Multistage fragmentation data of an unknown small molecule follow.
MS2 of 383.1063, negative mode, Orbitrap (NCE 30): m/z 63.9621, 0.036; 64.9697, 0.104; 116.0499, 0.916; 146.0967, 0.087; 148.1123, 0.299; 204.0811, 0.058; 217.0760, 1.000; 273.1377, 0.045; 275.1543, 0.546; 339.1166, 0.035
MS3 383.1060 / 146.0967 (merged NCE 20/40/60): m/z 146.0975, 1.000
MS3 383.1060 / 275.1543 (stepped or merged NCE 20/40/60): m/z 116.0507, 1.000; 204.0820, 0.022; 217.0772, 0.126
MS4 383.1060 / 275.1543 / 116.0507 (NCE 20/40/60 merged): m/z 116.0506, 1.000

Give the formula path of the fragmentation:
C20H19N2O4S-, minus C10H7NO4S gives C10H12N-
Adduct: [M-H]-
Formula: C20H20N2O4S
Smiles: CCCCN(c1ccccc1C(=O)O)S(=O)(=O)c1cccc2cccnc12
